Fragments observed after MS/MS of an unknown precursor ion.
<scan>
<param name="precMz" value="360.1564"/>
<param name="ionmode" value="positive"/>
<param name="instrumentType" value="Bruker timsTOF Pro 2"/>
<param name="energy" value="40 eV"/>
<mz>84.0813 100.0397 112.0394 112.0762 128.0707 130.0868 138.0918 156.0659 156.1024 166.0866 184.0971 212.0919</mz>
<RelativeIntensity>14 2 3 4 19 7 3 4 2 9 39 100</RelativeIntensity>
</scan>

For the [M+H]+ case the neutral comes to 360.1564 - 1.0073 = 359.1491 Da.
Candidate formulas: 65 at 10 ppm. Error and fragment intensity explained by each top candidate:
C15H22FN3O6 -0.4 ppm, 100%
C11H21N9O3S +0.9 ppm, 100%
C18H21N3O5 +2.8 ppm, 100%
Fragment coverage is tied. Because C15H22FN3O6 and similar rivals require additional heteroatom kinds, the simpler C18H21N3O5 is chosen (+2.8 ppm; RDBE 10).
Assign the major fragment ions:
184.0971 C9H14NO3+, loss of C9H8N2O2
166.0866 C9H12NO2+, loss of C9H10N2O3
156.0659 C7H10NO3+, loss of C11H12N2O2
130.0868 C6H12NO2+, loss of C12H10N2O3
128.0707 C6H10NO2+, loss of C12H12N2O3
112.0762 C6H10NO+, loss of C12H12N2O4
84.0813 C5H10N+, loss of C13H12N2O5
Fragments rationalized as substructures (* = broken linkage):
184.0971 *CCC(=O)N1CCC(C)(C(=O)O)C1
166.0866 *CCC(=O)N1CCC(C)(C(*)=O)C1
156.0659 *C(=O)N1CCC(C)(C(=O)O)C1
130.0868 *N1CCC(C)(C(=O)O)C1
Verdict: COc1ccc(-c2noc(CCC(=O)N3CCC(C)(C(=O)O)C3)n2)cc1 (formula C18H21N3O5).
